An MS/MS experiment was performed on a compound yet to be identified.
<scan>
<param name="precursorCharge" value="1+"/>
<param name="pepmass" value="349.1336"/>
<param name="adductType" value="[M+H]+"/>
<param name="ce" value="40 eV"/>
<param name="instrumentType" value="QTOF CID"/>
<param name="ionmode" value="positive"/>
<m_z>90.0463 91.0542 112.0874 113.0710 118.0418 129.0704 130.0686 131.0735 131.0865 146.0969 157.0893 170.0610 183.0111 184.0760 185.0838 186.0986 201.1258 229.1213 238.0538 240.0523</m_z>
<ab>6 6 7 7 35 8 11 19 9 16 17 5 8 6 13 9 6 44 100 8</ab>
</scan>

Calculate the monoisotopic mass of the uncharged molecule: 348.1256
Best-matching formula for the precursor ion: C16H21N4O3S+
Deduce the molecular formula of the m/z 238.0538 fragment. C11H12NO3S+
Molecular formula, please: C16H20N4O3S
Deduced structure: Cc1cc(NC(=O)c2cc(S(=O)(=O)NC3CC3)ccc2C)n(C)n1
